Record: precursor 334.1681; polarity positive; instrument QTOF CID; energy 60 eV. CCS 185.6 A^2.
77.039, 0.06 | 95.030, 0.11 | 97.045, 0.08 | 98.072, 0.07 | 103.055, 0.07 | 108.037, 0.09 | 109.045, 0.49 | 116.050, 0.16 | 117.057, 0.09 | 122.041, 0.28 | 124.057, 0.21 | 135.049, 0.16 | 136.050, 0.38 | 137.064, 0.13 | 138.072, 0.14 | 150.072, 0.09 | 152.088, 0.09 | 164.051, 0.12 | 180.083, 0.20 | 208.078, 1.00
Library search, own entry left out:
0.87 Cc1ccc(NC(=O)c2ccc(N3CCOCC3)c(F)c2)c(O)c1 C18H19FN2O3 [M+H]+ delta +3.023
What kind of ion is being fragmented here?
[M+H]+
Molecular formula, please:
C16H20FN5O2
Formula, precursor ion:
C16H21FN5O2+
What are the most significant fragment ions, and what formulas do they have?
208.078 C11H11FNO2+, 180.083 C10H11FNO+, 138.072 C8H9FN+, 136.050 C6H6N3O+, 135.049 C8H6FN+, 124.057 C7H7FN+, 122.041 C7H5FN+, 109.045 C7H6F+
Structure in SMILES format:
Cc1nnc(CNC(=O)c2ccc(N3CCOCC3)c(F)c2)n1C
